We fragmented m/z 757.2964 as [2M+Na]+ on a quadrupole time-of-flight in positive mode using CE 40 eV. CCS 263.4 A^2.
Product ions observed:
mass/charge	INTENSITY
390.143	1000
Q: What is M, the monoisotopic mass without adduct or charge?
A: 367.1532
Q: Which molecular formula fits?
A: C20H21N3O4
